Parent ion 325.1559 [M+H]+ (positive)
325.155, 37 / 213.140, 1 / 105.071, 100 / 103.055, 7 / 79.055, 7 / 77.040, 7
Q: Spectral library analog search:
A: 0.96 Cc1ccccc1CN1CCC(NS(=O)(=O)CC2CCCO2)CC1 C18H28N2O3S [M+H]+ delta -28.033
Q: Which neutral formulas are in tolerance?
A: C11H22ClFN6O2 (+2.9 ppm), C9H18F6N6 (-3.4 ppm), C19H20N2O3 (+3.8 ppm), C11H21F5N2O3 (+4.3 ppm); 40 CHNOPSFCl formulas within 10 ppm
Q: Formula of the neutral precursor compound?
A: C19H20N2O3
Q: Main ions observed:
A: 105.071 C8H9+; 79.055 C6H7+; 77.040 C6H5+
Q: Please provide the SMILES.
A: Cc1cccc(CN(Cc2ccccn2)C(=O)C2CC2C(=O)O)c1
Q: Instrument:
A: Bruker timsTOF Pro 2
Q: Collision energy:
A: stepped 20/40/60 eV
Q: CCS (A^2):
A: 176.3
